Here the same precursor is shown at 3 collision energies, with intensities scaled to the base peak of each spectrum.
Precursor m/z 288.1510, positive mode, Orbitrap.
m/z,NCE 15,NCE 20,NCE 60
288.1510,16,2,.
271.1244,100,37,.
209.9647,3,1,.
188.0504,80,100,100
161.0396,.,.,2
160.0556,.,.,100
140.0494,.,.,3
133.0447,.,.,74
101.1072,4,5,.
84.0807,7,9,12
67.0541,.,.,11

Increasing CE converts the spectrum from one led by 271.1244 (C16H16FN2O+) to one led by 188.0504 (C11H7FNO+).
What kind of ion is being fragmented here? [M+H]+
Q: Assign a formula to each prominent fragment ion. 271.1244 C16H16FN2O+; 188.0504 C11H7FNO+; 160.0556 C10H7FN+; 84.0807 C5H10N+; 67.0541 C5H7+
Formula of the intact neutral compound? C16H18FN3O
Give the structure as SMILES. NC(CNC(=O)c1c[nH]cc1-c1ccc(F)cc1)C1CC1
